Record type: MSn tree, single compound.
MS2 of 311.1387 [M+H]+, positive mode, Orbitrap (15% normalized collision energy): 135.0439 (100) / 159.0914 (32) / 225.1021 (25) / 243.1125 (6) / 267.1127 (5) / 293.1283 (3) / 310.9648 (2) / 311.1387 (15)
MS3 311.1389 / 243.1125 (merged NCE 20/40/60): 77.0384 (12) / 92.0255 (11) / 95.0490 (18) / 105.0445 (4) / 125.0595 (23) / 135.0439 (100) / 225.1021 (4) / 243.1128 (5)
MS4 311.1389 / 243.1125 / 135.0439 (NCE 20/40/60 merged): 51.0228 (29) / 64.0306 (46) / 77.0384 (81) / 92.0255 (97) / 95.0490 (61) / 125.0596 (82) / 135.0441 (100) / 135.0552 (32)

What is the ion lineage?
C18H19N2O3+, minus C4H4O gives C14H15N2O2+, minus C6H8N2 gives C8H7O2+
Neutral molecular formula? C18H18N2O3
Enter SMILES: COc1cccc(C(=O)N2c3ccccc3NC(=O)CC2C)c1
Which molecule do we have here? 5-(3-methoxybenzoyl)-4-methyl-1,3,4,5-tetrahydro-2H-1,5-benzodiazepin-2-one
